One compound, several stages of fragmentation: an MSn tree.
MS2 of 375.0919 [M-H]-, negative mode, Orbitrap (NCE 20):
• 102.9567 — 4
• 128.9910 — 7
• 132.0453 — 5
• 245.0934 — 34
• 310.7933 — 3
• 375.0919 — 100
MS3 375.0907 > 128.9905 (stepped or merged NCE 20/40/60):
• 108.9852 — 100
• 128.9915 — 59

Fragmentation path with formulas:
C19H17ClFN2O3- -(C13H14N2O3)-> C6H3ClF-
Formula: C19H18ClFN2O3
SMILES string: O=C(Nc1ccc(CC(=O)N2CCOCC2)cc1)c1ccc(F)cc1Cl
